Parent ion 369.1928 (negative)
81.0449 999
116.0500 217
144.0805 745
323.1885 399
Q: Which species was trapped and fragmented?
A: [M+HCOO]-
Q: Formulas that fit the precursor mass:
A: C19H32S2 (+0.2 ppm), C19H24N4O (-1.3 ppm), C11H25FN6O4 (+7.6 ppm); 22 CHNOPSFCl formulas within 10 ppm
Q: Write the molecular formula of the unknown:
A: C19H24N4O
Q: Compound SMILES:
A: CCn1cc(C(=O)NCC(C)Cn2ccnc2C)c2ccccc21
Q: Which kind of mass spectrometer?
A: Bruker timsTOF Pro 2
Q: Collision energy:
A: 40 eV
Q: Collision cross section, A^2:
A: 207.2
